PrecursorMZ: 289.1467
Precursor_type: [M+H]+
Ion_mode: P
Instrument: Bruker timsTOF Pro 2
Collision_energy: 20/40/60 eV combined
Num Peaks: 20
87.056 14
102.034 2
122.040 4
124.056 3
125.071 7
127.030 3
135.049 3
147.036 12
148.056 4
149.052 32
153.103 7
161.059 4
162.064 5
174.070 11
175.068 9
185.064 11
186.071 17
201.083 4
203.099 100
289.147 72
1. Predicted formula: C15H17FN4O
2. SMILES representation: N#Cc1c(F)cccc1N1CCC(N2CCNC2=O)CC1
